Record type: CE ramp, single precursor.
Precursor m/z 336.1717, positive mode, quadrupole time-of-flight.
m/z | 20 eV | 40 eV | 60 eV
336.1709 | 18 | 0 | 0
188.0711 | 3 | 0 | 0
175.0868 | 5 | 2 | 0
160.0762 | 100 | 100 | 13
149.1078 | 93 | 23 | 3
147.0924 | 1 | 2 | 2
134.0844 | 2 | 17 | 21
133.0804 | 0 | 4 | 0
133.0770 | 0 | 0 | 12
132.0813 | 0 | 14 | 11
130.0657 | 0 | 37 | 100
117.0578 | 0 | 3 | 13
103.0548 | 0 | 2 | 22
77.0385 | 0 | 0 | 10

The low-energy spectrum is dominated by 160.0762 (C10H10NO+), the high-energy spectrum by 130.0657 (C9H8N+).
Question: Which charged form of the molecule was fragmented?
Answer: [M+H]+
Question: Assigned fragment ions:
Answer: 160.0762 C10H10NO+; 149.1078 C9H13N2+; 134.0844 C8H10N2+; 133.0770 C8H9N2+; 132.0813 C9H10N+; 130.0657 C9H8N+; 117.0578 C8H7N+; 103.0548 C8H7+
Question: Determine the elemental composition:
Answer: C20H21N3O2
Question: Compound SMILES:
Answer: COc1cccc2[nH]cc(CC(=O)N3CCN(C)c4ccccc43)c12
